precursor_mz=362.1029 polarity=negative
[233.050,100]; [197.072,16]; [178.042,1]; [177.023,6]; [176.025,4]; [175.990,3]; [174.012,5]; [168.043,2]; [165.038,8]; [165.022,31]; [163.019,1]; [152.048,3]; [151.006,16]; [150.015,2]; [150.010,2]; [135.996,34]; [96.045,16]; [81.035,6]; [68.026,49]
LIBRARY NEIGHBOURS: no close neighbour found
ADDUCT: [M+HCOO]-
FORMULA: C15H16ClN5O
PRECURSOR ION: C16H17ClN5O3-
RDBE: 10
GROUPS: alcohol, aniline nitrogen, nitrile, benzene ring, piperidine, aryl chloride
SMILES: N#Cc1ccc(N2CCCC(O)(Cn3ccnn3)C2)cc1Cl
INSTRUMENT: Bruker timsTOF Pro 2
COLLISION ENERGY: 40 eV
CCS: 181.0
